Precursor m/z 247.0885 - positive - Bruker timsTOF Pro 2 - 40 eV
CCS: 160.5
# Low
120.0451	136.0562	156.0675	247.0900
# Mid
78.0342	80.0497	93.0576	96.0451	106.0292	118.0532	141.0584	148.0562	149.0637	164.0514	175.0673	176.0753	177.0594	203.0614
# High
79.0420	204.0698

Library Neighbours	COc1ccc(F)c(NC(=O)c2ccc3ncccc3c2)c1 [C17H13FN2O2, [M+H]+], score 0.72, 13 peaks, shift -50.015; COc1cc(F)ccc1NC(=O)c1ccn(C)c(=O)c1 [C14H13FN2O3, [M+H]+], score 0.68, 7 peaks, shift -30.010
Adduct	[M+H]+
Formula	C13H11FN2O2
Smiles	N(C(=O)c1ccncc1)c1ccc(F)c(OC)c1
